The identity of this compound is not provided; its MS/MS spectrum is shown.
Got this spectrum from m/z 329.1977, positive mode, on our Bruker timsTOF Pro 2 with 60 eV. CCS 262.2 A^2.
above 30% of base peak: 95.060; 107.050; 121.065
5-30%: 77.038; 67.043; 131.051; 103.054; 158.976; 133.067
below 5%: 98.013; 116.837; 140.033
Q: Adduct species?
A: [M+H]+
Q: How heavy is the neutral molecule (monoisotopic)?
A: 328.1899
Q: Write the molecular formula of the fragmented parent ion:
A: C18H25N4O2+
Q: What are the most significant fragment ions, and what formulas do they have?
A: 121.065 C8H9O+, 107.050 C7H7O+, 95.060 C5H7N2+, 77.038 C6H5+, 67.043 C4H5N+
Q: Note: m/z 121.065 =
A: C8H9O+
Q: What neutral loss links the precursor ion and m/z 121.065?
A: C10H16N4O
Q: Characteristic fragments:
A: 77.038 = phenyl
Q: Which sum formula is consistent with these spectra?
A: C18H24N4O2
Q: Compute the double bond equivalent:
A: 9
Q: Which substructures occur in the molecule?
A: urea, benzene ring, pyrazole
Q: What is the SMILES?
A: CCOc1ccc(C2CC2NC(=O)N(C)Cc2cnn(C)c2)cc1
